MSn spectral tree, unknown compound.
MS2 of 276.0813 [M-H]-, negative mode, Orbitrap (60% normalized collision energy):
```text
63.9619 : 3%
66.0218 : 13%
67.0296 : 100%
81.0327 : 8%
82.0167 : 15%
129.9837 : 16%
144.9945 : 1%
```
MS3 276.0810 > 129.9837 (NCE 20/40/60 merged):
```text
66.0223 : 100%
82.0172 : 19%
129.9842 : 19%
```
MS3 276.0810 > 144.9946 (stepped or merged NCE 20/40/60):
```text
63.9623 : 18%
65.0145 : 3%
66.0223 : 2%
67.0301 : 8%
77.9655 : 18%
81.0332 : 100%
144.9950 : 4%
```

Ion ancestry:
C13H14N3O2S- -(C10H12N)-> C3H2N2O2S-
C13H14N3O2S- -(C10H11)-> C3H3N3O2S-
Which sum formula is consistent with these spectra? C13H15N3O2S. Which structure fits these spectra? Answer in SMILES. O=S(=O)(NC1CCCc2ccccc21)c1cn[nH]c1.
